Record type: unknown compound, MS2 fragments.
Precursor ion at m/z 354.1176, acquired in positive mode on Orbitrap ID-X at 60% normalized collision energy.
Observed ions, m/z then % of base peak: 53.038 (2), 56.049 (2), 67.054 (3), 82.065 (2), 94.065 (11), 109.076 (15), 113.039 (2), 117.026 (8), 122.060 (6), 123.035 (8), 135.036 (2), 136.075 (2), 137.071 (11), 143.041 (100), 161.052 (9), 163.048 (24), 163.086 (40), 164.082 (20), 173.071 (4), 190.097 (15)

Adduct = [M+H]+
Formula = C15H14F3N5O2
Smiles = Cc1ccc(-c2noc(C(C)n3ccc(C(F)(F)F)n3)n2)c(=O)n1C
